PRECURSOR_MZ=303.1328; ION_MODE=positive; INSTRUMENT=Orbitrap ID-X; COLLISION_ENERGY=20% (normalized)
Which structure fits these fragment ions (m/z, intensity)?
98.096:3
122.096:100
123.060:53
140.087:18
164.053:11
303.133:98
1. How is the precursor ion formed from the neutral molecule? [M+H]+
2. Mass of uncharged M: 302.1253
3. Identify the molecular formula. C17H19FN2S
4. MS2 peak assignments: 140.087 C8H11FN+, 123.060 C8H8F+, 122.096 C8H12N+
5. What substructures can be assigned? aniline nitrogen; benzene ring; aryl fluoride
6. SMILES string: Cc1ccc(C)c(NC(=S)NCCc2ccc(F)cc2)c1
